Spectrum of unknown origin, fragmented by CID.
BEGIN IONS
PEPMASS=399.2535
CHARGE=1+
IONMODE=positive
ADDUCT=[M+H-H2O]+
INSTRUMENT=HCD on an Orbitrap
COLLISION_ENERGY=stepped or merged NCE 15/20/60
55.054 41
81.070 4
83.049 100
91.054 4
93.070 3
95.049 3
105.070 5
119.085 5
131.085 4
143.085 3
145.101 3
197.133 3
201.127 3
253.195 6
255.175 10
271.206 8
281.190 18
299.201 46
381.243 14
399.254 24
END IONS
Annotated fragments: 299.201 C20H27O2+; 83.049 C5H7O+; 55.054 C4H7+
Neutral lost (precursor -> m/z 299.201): C5H8O2
Write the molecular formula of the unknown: C25H36O5
Structural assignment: CC(C)=CCCC1(C)C=CC(OC(=O)C=C(C)C)C(C)(O)C=CC(=O)C(CO)=CC1
Identified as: vibsanin B
Best-known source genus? Viburnum
